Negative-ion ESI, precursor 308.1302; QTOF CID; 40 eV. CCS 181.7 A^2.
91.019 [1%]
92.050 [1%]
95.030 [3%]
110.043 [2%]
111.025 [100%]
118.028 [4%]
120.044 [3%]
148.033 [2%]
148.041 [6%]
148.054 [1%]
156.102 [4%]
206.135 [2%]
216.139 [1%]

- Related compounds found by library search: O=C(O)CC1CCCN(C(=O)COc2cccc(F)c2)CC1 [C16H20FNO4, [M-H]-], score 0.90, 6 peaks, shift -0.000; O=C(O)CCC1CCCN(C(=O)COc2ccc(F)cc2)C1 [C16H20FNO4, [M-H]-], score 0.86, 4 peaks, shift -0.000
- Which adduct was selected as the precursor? [M-H]-
- Which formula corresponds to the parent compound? C16H20FNO4
- Which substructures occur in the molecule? carboxylic acid, amide, benzene ring, aryl fluoride
- Output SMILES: c1cccc(OCC(=O)N2CCCC(CC(=O)O)CC2)c1F
- Known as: 2-{1-[2-(2-fluorophenoxy)acetyl]azepan-4-yl}acetic acid
